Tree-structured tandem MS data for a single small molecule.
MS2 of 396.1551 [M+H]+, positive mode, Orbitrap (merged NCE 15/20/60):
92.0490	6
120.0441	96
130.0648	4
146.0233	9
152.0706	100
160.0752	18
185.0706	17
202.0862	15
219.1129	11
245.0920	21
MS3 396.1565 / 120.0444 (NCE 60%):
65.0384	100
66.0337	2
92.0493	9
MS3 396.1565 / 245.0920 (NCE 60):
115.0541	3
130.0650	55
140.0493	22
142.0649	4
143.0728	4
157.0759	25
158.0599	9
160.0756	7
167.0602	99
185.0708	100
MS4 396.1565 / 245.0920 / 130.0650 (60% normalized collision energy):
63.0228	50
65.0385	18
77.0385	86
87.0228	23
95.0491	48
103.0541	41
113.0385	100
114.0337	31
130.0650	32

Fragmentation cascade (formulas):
C21H22N3O5+, minus C14H16N2O4 gives C7H6NO+
C21H22N3O5+, minus C8H9NO2 gives C13H13N2O3+, minus C4H5NO3 gives C9H8N+
1. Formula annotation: C21H21N3O5
2. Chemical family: Organic acids and derivatives / Carboxylic acids and derivatives
3. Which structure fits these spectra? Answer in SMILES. COC(=O)c1ccccc1NC(=O)NC(Cc1c[nH]c2ccccc12)C(=O)OC
